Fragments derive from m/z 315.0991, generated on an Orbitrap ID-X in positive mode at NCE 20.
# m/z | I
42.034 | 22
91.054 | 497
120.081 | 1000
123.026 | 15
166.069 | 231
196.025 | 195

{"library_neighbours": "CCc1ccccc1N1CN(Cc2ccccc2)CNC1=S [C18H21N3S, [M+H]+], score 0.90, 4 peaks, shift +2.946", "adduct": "[M+H]+", "formula": "C17H18N2S2", "fragments": "196.025 C9H10NS2+; 166.069 C9H12NS+; 120.081 C8H10N+; 91.054 C7H7+", "class": "Benzylamines", "groups": "tertiary amine; thioether; benzene ring", "smiles": "c1ccc(CN2CN(Cc3ccccc3)CSC2=S)cc1", "name": "Sulbentine"}
